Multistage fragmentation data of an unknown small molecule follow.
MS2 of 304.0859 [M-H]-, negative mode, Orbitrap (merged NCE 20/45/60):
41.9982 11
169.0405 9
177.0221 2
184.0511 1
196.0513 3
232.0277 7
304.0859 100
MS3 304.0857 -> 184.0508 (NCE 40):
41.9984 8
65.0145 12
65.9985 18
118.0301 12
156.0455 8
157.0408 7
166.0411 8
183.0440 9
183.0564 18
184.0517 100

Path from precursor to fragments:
C15H15ClN3O2- -(C5H9ClO)-> C10H6N3O-
Predicted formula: C15H16ClN3O2. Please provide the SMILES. CCC1(O)CN(C(=O)c2cn[nH]c2-c2ccccc2Cl)C1.
